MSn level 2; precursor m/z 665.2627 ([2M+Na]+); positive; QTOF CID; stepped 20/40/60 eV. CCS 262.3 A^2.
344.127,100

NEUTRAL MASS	321.1365
FORMULA	C20H19NO3
FRAGMENTS	344.127 C20H19NNaO3+
RDBE	12
